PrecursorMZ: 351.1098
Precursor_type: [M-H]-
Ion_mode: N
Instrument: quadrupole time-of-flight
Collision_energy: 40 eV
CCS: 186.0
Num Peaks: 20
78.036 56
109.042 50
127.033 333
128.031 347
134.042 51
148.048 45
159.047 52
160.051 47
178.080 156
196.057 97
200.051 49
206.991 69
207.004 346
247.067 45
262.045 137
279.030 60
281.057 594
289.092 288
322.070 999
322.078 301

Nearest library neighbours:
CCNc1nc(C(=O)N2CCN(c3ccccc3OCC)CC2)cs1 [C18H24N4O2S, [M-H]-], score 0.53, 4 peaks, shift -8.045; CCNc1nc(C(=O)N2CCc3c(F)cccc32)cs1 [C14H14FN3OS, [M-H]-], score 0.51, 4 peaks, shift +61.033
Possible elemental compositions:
C16H18F2N4OS (+0.4 ppm), C8H20ClF3N8S (-0.4 ppm), C12H23F3O6S (+0.9 ppm), C14H20F3N2O3P (+2.0 ppm), C9H23Cl2FN6O3 (-6.2 ppm); 91 CHNOPSFCl formulas within 10 ppm
Suggest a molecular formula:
C16H18F2N4OS
Composition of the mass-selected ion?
C16H17F2N4OS-
Canonical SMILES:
CCNc1nc(C(=O)N2CCN(c3cc(F)ccc3F)CC2)cs1
